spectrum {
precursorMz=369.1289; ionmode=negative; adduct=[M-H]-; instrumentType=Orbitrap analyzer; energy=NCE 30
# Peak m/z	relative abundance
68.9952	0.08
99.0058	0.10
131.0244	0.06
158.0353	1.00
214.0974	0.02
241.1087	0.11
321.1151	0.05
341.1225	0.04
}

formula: C15H17F3N6O2
precursor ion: C15H16F3N6O2-
rdbe: 9
smiles: O=C(Nc1ccc(-n2cnnn2)cc1)N1CCCC(OCC(F)(F)F)C1
